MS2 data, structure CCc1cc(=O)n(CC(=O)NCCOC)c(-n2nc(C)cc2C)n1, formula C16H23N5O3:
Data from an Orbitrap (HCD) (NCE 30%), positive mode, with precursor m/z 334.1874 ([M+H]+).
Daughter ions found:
(334.1869 32),(259.1187 46)
(233.1395 7),(231.1239 49)
(219.1239 100),(116.0704 9)
(109.0759 23),(56.0494 11)
